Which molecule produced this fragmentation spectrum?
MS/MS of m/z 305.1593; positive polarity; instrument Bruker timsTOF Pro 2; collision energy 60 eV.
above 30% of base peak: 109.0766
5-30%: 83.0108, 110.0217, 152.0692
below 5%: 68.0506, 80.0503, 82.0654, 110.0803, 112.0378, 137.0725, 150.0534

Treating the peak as [M+H]+ leaves a neutral of 305.1593 - 1.0073 = 304.1520 Da.
Accurate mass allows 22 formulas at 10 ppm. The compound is C13H19F3N4O (+3.0 ppm, 5 rings plus double bonds).
Identify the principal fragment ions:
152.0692 C6H9F3N+, loss of C7H11N3O
110.0217 C3H3F3N+, loss of C10H17N3O
109.0766 C6H9N2+, loss of C7H11F3N2O
83.0108 C2H2F3+, loss of C11H18N4O
68.0506 C4H6N+, loss of C9H14F3N3O
Cleaved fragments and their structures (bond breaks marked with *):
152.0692 *C1CCN(CC(F)(F)F)C1
109.0766 *Cc1c(C)n[nH]c1C
83.0108 *CC(F)(F)F
68.0506 *C1CCN(*)C1
Pretty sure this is Cc1n[nH]c(C)c1CC(=O)NC1CCN(CC(F)(F)F)C1 - formula checks out as C13H19F3N4O.
